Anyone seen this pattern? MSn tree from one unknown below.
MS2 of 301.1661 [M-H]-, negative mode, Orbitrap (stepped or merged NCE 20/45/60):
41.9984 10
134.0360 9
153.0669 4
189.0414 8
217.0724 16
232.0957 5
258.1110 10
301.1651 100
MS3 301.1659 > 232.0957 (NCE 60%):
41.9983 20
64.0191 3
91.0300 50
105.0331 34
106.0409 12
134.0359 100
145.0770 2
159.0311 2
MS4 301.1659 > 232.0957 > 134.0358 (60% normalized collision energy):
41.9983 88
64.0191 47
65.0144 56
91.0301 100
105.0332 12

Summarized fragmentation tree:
C16H21N4O2- -(C5H9)-> C11H12N4O2- -(C5H8NO)-> C6H4N3O-
Q: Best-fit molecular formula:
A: C16H22N4O2
Q: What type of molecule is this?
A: Organic acids and derivatives > Carboxylic acids and derivatives > Amino acids, peptides, and analogues
Q: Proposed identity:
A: Aurantiamine
Q: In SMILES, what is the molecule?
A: C=CC(C)(C)c1[nH]cnc1C=C1NC(=O)C(C(C)C)NC1=O
